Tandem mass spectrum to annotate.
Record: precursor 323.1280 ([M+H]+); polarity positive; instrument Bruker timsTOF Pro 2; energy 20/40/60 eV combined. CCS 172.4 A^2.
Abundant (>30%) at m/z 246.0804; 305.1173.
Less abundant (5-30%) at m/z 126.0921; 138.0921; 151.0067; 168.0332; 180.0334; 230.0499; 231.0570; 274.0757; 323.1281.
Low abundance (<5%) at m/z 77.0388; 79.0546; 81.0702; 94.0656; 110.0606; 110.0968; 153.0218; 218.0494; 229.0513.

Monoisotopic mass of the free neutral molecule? 322.1197
Write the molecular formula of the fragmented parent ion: C15H20ClN4O2+
Exercise: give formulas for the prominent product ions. 305.1173 C15H18ClN4O+; 246.0804 C13H13ClN3+; 180.0334 C8H7ClN3+
m/z 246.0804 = C13H13ClN3+
What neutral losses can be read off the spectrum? H2O (water) to 305.1173
Give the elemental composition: C15H19ClN4O2
Unsaturation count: 8
Key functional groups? amide, alcohol, nitrile, pyridine, piperidine, aryl chloride
Which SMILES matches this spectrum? C(C(=O)NC)C1(O)CCCN(c2ncc(Cl)c(C)c2C#N)C1
